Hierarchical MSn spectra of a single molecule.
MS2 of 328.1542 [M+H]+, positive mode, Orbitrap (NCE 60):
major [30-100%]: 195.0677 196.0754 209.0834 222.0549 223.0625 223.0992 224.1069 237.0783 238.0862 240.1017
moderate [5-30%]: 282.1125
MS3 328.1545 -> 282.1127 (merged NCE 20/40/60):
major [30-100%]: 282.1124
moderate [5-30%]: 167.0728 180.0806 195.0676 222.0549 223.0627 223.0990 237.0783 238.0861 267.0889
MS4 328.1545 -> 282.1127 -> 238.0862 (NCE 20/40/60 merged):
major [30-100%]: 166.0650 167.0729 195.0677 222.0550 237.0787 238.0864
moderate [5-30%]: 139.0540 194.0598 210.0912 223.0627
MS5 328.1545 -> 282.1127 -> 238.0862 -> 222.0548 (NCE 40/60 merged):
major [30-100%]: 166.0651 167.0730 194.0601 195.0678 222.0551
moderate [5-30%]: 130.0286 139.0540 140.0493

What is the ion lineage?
C19H22NO4+ -(C2H6O)-> C17H16NO3+ -(C2H4O)-> C15H12NO2+ -(CH4)-> C14H8NO2+
Question: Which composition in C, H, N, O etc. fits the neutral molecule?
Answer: C19H21NO4
Question: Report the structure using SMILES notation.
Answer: CCOC(=O)c1c(C)n(CCO)c2c1cc(OC)c1ccccc12
